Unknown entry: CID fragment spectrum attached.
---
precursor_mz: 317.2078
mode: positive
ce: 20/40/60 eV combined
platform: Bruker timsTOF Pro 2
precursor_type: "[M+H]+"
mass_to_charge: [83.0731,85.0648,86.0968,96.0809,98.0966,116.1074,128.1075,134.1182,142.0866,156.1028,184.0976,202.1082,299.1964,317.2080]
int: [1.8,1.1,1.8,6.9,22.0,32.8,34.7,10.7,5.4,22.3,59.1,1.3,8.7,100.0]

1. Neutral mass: 316.1998
2. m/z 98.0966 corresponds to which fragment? C6H12N+
3. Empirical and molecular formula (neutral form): C15H28N2O5
4. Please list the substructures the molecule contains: amide; lactam; alcohol; methoxy
5. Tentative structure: COC1CCCCN(CC(=O)N(C)CC(C)(CO)CO)C1=O
